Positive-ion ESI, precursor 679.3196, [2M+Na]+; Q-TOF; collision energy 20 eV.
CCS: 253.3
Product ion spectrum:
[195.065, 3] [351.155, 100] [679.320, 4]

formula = C16H20N6O2
fragments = 351.155 C16H20N6NaO2+
